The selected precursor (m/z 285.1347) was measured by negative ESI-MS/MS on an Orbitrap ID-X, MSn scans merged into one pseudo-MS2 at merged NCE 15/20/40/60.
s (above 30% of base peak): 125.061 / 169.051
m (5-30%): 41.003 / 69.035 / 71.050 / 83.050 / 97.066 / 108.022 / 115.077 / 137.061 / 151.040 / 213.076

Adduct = [M-H]-
Neutral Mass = 286.1416
Formula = C14H22O6
Fragments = 169.051 C8H9O4-; 125.061 C7H9O2-; 115.077 C6H11O2-
Class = Lipids and lipid-like molecules > Fatty Acyls > Fatty alcohols
Groups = ester; lactone; ketone; alcohol; methoxy
Smiles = CCC(C)(C(=O)CC1C(=O)OC(C)(O)C1C)C(=O)OC
Name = methyl 2-ethyl-4-[(3R,4R,5S)-5-hydroxy-4,5-dimethyl-2-oxooxolan-3-yl]-2-methyl-3-oxobutanoate
